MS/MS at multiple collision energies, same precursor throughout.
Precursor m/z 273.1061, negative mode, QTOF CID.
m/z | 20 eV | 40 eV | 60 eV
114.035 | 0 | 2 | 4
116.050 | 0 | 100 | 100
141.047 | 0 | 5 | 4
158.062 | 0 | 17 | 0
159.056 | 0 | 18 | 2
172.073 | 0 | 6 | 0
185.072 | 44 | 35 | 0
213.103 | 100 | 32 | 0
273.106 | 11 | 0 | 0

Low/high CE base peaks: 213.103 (C13H13N2O-) / 116.050 (C8H6N-).
{"adduct": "[M-H]-", "fragments": "213.103 C13H13N2O-, 185.072 C11H9N2O-, 159.056 C9H7N2O-, 158.062 C10H8NO-, 116.050 C8H6N-", "formula": "C15H18N2OS", "smiles": "CC1SCCN(C(=O)c2cccc3cc[nH]c23)C1C"}
